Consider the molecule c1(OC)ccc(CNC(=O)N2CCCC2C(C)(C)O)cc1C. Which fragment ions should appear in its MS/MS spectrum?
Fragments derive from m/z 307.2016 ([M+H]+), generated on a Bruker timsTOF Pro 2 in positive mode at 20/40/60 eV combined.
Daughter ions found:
tall, over 30%: 112.1125 [C7H14N+],135.0809 [C9H11O+]
medium, 5 to 30%: 91.0545 [C7H7+],120.0571 [C8H8O+],138.0918 [C8H12NO+],167.1180 [C9H15N2O+],289.1916 [C17H25N2O2+]
short, up to 5%: 79.0546 [C6H7+],84.0811 [C5H10N+],96.0813 [C6H10N+],97.0886 [C6H11N+],105.0703 [C8H9+],119.0496 [C8H7O+],130.1232 [C7H16NO+],156.1026 [C8H14NO2+],307.2022 [C17H27N2O3+]
